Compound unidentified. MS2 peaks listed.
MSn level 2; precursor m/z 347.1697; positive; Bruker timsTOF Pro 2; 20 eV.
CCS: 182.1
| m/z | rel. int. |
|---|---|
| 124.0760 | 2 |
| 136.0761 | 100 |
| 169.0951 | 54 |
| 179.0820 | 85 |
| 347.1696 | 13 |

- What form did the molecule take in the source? [M+H]+
- Note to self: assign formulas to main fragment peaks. 179.0820 C9H11N2O2+; 169.0951 C6H12F3N2+; 136.0761 C8H10NO+
- What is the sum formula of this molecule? C15H21F3N4O2
- What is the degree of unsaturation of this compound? 6
- Groups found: tertiary amine, urea, pyridine, piperazine, trifluoromethyl
- Inferred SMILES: Cc1cc(C)c(CNC(=O)N2CCN(CC(F)(F)F)CC2)c(=O)[nH]1
